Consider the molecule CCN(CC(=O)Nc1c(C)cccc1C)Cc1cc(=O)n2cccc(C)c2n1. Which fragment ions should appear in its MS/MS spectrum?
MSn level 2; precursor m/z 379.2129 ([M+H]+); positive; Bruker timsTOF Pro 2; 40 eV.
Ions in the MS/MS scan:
moderate (5–30 %): 145.0765,202.1342,94.0652,187.0874,188.0840,171.0920,175.0859,188.1193
major (> 30 %): 173.0716,230.1294,122.0606,109.0764
Ion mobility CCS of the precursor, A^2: 192.8
